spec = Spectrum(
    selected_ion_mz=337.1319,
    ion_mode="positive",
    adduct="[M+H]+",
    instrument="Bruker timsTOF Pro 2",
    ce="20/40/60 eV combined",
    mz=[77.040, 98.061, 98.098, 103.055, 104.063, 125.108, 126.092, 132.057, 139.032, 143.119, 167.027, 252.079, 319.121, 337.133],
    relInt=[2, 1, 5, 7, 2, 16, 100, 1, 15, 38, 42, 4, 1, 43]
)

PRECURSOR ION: C17H22ClN2O3+
FRAGMENTS: 167.027 C9H8ClO+, 143.119 C7H15N2O+, 139.032 C8H8Cl+, 126.092 C7H12NO+, 125.108 C7H13N2+
FORMULA: C17H21ClN2O3
RDBE: 8
GROUPS: amide, lactam, benzene ring, aryl chloride
SMILES: CC(CN1CCCC1=O)NC(=O)Cc1cc(Cl)cc2c1OCC2
